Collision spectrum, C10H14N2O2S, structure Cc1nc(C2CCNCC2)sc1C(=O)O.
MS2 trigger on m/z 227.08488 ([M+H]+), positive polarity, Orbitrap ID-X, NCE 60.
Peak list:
mz_array = [82.06515,94.06518,95.07300,138.03742,144.01157,181.01953,194.02736,210.05869]
intensity_array = [100,36,31,22,35,21,21,27]
